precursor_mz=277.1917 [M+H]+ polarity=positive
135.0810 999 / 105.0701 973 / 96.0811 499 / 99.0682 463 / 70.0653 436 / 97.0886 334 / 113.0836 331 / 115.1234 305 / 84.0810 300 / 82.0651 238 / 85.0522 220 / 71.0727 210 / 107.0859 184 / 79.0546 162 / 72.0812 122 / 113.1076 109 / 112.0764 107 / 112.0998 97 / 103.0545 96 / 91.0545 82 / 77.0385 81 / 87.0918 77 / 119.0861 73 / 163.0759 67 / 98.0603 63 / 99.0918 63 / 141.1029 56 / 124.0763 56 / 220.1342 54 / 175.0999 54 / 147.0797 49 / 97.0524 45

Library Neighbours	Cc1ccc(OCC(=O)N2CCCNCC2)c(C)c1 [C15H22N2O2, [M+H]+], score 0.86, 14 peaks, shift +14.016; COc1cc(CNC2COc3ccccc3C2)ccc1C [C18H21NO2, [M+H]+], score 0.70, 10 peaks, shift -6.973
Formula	C16H24N2O2
Smiles	Cc1ccc(C)c(OCC(=O)N2CCCN(C)CC2)c1
Instrument	Bruker timsTOF Pro 2
Collision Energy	40 eV
Ccs	158.7
